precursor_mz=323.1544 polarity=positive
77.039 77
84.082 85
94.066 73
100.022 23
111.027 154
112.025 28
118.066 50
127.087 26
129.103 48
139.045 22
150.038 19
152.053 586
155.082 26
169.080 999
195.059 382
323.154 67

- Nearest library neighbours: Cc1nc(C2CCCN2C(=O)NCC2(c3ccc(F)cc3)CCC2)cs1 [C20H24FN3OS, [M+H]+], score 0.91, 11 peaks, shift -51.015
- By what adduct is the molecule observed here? [M+H]+
- Possible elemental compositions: C10H17F3N8O (-1.9 ppm), C15H22N4O2S (+2.4 ppm), C20H19FN2O (-3.2 ppm), C10H22F4N4OS (+6.5 ppm), C17H23ClN2O2 (+7.2 ppm); 39 CHNOPSFCl formulas within 10 ppm
- Which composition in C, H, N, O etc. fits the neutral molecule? C15H22N4O2S
- Formula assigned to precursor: C15H23N4O2S+
- Formula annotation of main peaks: 195.059 C9H11N2OS+, 169.080 C8H13N2S+, 152.053 C8H10NS+, 111.027 C6H7S+, 84.082 C5H10N+
- Which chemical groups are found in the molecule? lactam, urea, pyrrolidine, thiazole
- Annotated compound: (2R)-2-(2-methyl-1,3-thiazol-4-yl)-N-(4-methyl-2-oxopiperidin-3-yl)pyrrolidine-1-carboxamide
- Top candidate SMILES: Cc1nc(C2CCCN2C(=O)NC2C(=O)NCCC2C)cs1
- Instrument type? Bruker timsTOF Pro 2
- Energy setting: 20/40/60 eV combined
- CCS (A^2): 173.0
